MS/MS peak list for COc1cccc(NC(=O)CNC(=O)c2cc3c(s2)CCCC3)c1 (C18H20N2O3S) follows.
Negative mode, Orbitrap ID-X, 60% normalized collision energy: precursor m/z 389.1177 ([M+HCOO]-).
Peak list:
- 41.9980	100 "CNO-"
- 122.0605	92 "C7H8NO-"
- 137.0423	74 "C8H9S-"
- 205.0610	38 "C10H9N2O3-"
- 107.0371	35 "C6H5NO-"
- 177.0661	17 "C9H9N2O2-"
- 44.9977	15
- 176.0532	11 "C10H10NS-"
- 220.0430	9 "C11H10NO2S-"
- 149.0423	8 "C9H9S-"
- 134.0241	7 "C7H4NO2-"
- 133.0111	6 "C8H5S-"
